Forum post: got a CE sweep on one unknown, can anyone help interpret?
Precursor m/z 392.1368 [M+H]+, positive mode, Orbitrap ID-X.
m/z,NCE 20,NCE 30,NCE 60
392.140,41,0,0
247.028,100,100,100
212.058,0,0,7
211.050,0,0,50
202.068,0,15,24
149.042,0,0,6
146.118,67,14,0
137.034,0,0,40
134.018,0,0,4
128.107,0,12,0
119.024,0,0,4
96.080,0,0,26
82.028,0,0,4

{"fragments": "211.050 C12H7N2O2+; 146.118 C7H16NO2+; 137.034 C6H5N2O2+; 128.107 C7H14NO+; 96.080 C6H10N+", "formula": "C19H22ClN3O4", "smiles": "COCC1(O)CCN(C(=O)Nc2ccnc(Oc3ccccc3Cl)c2)CC1"}
